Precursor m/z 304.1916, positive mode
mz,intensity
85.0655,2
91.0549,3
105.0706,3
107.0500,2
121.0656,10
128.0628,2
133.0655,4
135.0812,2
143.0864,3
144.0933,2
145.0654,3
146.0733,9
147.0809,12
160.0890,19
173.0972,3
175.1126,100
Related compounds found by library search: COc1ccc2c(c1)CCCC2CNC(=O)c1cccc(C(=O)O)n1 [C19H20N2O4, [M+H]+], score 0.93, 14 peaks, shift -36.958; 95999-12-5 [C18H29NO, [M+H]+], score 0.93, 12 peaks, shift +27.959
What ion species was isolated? [M+H]+
Formula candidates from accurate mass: C15H26FNO4 (-0.9 ppm), C18H25NO3 (+2.9 ppm), C16H22FN5 (-5.3 ppm), C12H26N5O2P (+6.3 ppm), C13H23F2N5O (-9.0 ppm); 12 CHNOPSFCl formulas within 10 ppm
Top-ranked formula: C18H25NO3
Assign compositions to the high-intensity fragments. 175.1126 C12H15O+; 160.0890 C11H12O+; 147.0809 C10H11O+; 146.0733 C10H10O+; 145.0654 C10H9O+; 133.0655 C9H9O+; 121.0656 C8H9O+; 91.0549 C7H7+
Are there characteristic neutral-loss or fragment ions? 91.0549 = benzyl/tropylium
Structural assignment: c1(OC)ccc2c(c1)CCCC2CNC(=O)C1CCCOC1
Instrument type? Bruker timsTOF Pro 2
Which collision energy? 40 eV
Collision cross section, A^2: 172.8
